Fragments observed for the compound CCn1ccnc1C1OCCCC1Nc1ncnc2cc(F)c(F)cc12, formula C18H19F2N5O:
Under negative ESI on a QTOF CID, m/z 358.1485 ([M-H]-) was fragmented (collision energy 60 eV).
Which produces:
m/z 153.0271 <100>; 180.0379 <46>; 191.0310 <22>; 179.0431 <15>; 178.0223 <14>; 204.0377 <14>; 133.0211 <10>; 113.0148 <9>; 97.0407 <8>; 138.0141 <5>; 217.0462 <4>; 206.0545 <3>; 79.0314 <2>.
